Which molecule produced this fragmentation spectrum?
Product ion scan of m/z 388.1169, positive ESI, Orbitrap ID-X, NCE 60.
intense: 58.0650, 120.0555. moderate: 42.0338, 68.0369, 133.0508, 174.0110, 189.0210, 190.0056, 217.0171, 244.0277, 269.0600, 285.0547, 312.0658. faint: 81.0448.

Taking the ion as [M+H]+, the neutral mass is 388.1169 - 1.0073 = 387.1096 Da.
Taking C18H18ClN5O3 from the 65 candidates at 5 ppm (-0.5 ppm error, RDBE 12).
Top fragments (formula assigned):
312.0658 C15H11ClN5O+, loss of C3H8O2
285.0547 C14H10ClN4O+, loss of C4H9NO2
217.0171 C11H6ClN2O+, loss of C7H13N3O2
190.0056 C10H5ClNO+, loss of C8H14N4O2
68.0369 C3H4N2+, loss of C15H15ClN3O3
58.0650 C3H8N+, loss of C15H11ClN4O3
42.0338 C2H4N+, loss of C16H15ClN4O3
Structural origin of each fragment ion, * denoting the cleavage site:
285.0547 *c1cc(-c2ccc(Cl)cc2)nn(-c2cnn(C)c2)c1=O
68.0369 *c1cnn(*)c1
58.0650 *CC(C)N*
Pretty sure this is CC(CO)NC(=O)c1cc(-c2ccc(Cl)cc2)nn(-c2cnn(C)c2)c1=O - formula checks out as C18H18ClN5O3.
